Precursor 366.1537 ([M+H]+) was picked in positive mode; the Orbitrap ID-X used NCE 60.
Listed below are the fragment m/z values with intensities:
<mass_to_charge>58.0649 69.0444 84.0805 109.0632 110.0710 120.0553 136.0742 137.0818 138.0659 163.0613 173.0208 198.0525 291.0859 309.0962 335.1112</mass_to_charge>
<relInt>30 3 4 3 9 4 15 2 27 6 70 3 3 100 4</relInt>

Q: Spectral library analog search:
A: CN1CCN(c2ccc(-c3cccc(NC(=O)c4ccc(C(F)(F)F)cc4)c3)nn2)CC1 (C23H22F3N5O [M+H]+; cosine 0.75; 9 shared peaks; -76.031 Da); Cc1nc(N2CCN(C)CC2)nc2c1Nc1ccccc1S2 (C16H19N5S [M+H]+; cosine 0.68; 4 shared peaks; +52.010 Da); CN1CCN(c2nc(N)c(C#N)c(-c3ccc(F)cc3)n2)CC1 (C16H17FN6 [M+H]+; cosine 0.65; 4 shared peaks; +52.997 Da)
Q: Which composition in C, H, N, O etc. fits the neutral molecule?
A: C17H18F3N5O
Q: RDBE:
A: 10
Q: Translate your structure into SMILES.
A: CN1CCN(c2ncc(NC(=O)c3ccc(C(F)(F)F)cc3)cn2)CC1
